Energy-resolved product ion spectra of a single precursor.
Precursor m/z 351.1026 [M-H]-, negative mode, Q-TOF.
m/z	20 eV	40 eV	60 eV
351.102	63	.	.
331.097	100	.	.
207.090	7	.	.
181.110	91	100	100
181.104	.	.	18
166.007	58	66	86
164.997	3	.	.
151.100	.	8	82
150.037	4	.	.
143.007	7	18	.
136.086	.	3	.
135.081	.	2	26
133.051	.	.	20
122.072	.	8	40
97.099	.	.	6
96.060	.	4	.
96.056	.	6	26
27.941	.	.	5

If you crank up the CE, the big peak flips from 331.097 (C16H16ClN4O2-) to 181.110 (C8H13N4O-).
Fragment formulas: 331.097 C16H16ClN4O2-; 181.110 C8H13N4O-; 166.007 C8H5ClNO-; 143.007 C7H5ClF-; 133.051 C6H5N4-; 122.072 C6H8N3-; 96.056 C4H6N3-. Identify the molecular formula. C16H18ClFN4O2. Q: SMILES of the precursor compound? c1(C)nnc(C2OCCC2CNC(=O)Cc2c(F)cccc2Cl)[nH]1.
